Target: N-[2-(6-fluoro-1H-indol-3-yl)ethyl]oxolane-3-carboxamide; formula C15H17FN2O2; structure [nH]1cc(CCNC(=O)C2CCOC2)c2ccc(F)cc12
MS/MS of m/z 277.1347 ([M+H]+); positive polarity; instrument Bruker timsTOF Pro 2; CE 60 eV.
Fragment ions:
s 30-100%: 115.055 133.046 161.064 162.072 | m 5-30%: 109.046 135.049 135.061 145.045
